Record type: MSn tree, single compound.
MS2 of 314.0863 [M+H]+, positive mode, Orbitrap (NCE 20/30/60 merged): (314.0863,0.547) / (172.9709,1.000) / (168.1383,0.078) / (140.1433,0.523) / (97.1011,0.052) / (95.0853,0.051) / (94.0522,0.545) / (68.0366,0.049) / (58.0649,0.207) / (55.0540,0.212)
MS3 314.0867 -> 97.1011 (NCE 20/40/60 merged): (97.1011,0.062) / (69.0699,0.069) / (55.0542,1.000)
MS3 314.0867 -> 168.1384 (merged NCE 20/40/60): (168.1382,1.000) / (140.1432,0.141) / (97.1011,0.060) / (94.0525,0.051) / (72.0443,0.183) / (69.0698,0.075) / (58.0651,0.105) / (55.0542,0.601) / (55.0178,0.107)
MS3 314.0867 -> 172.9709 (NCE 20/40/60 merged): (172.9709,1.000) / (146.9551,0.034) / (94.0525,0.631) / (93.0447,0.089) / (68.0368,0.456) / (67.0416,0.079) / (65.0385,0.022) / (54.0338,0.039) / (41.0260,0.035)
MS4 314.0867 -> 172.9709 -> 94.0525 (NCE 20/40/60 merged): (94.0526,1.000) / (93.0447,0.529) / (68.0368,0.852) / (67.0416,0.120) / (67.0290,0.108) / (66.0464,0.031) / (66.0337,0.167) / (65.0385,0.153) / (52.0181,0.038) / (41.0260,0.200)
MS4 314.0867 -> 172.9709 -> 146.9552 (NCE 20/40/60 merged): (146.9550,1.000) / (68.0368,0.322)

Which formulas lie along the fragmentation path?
C13H21BrN3O+ -(C6H8BrN3O)-> C7H13+
C13H21BrN3O+ -(C3H3BrN2)-> C10H18NO+
C13H21BrN3O+ -(C8H15NO)-> C5H6BrN2+ -(Br)-> C5H6N2+
C13H21BrN3O+ -(C8H15NO)-> C5H6BrN2+ -(C2H2)-> C3H4BrN2+
FORMULA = C13H20BrN3O
SMILES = Brc1cnn(C(C)C(=O)NCCC2CCCC2)c1
